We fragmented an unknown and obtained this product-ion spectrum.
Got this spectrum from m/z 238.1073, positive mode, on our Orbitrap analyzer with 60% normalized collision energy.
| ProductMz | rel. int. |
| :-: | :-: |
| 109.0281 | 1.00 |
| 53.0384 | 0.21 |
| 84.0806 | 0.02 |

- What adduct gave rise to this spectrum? [M+H]+
- Provide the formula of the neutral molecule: C12H15NO4
- Propose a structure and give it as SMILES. Cc1ccc(C(=O)N2CCC(C)(C(=O)O)C2)o1
